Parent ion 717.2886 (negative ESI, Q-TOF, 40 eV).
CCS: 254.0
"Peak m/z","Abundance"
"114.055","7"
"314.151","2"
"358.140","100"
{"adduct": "[2M-H]-", "formula": "C18H21N3O5", "name": "1-{4-[3-(4-methoxyphenyl)-1,2,4-oxadiazol-5-yl]butanoyl}pyrrolidine-3-carboxylic acid", "smiles": "COc1ccc(-c2noc(CCCC(=O)N3CCC(C(=O)O)C3)n2)cc1"}
